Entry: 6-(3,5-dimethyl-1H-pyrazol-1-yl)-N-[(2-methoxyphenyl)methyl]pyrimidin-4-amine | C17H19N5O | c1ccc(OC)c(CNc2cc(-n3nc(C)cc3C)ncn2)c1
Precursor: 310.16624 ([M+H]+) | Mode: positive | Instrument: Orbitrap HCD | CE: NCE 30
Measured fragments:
- w [up to 5%]: 109.06429 [C7H9O+]
- m [5 to 30%]: 91.05382 [C7H7+] 93.06943 [C7H9+] 202.10833 [C10H12N5+] 310.16622 [C17H20N5O+]
- s [over 30%]: 121.06427 [C8H9O+]
